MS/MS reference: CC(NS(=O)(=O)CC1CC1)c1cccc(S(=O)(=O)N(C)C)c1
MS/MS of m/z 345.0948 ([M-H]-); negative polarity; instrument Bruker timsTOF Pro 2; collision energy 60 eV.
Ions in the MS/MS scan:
mz=63.9632 int=0.72; mz=64.9702 int=0.39; mz=77.9656 int=0.30;
mz=77.9783 int=0.35; mz=78.9736 int=0.10; mz=102.0351 int=0.28;
mz=104.9884 int=0.23; mz=108.0124 int=1.00; mz=118.0654 int=0.07;
mz=118.0692 int=0.06; mz=119.0171 int=0.97; mz=134.0265 int=0.05;
mz=160.0427 int=0.13; mz=164.0180 int=0.08; mz=165.9966 int=0.22;
mz=167.0070 int=0.05; mz=182.0284 int=0.06; mz=184.0427 int=0.03;
mz=198.0195 int=0.03; mz=222.0611 int=0.13
